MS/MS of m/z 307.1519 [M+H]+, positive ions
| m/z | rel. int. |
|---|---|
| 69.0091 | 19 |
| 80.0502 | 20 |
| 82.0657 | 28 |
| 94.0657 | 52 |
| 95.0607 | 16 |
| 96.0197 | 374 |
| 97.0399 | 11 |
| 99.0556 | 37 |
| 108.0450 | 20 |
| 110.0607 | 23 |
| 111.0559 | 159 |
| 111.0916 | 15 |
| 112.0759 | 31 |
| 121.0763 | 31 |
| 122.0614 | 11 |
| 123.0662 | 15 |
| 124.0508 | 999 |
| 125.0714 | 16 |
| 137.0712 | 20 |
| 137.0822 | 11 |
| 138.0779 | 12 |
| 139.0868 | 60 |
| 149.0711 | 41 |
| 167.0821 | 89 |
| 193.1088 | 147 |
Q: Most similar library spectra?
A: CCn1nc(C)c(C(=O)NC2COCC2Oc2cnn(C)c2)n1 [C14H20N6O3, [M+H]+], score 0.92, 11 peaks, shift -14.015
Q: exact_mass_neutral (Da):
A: 306.1440
Q: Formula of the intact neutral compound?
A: C13H18N6O3
Q: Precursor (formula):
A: C13H19N6O3+
Q: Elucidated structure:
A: CCn1ncc(C(=O)NC2COCC2Oc2cnn(C)c2)n1
Q: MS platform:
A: Bruker timsTOF Pro 2
Q: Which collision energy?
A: 40 eV
Q: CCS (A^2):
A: 172.8
